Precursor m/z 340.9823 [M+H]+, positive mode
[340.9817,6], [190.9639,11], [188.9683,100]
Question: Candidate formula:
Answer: C13H9ClN2O3S2
Question: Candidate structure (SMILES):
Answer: s1cc(-c2nc(-c3cccc(Cl)c3)no2)cc1S(C)(=O)=O
Question: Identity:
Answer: 3-(3-chlorophenyl)-5-(5-methanesulfonylthiophen-3-yl)-1,2,4-oxadiazole
Question: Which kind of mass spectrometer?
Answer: Bruker timsTOF Pro 2
Question: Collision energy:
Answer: 20 eV
Question: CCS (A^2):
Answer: 180.2
